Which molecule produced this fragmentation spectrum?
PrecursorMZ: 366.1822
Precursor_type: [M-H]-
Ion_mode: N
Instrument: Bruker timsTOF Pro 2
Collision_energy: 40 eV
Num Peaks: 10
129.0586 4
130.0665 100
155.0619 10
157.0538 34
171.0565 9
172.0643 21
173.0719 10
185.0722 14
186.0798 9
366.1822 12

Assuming [M-H]-, subtracting the adduct gives 366.1822 + 1.0073 = 367.1895 Da for the neutral.
Mass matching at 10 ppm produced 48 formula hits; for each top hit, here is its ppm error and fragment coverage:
C21H25N3O3 -0.3 ppm, 100%
C16H26ClN7O +2.0 ppm, 100%
C14H25N9OS -2.2 ppm, 100%
C15H26N7O2P +2.5 ppm, 100%
C17H21N9O +7.0 ppm, 100%
On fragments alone C21H25N3O3 and C17H21N9O are a draw. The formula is C21H25N3O3 (-0.3 ppm, RDBE 11).
Annotated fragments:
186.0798 C11H10N2O-, loss of C10H14NO2
185.0722 C11H9N2O-, loss of C10H15NO2
173.0719 C10H9N2O-, loss of C11H15NO2
172.0643 C10H8N2O-, loss of C11H16NO2
171.0565 C10H7N2O-, loss of C11H17NO2
157.0538 C10H7NO-, loss of C11H17N2O2
155.0619 C10H7N2-, loss of C11H17NO3
130.0665 C9H8N-, loss of C12H16N2O3
129.0586 C9H7N-, loss of C12H17N2O3
Hence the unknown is Cc1ccc(C(CNC(=O)c2c(C)[nH]c3ccccc23)N2CCOCC2)o1, corresponding to C21H25N3O3.
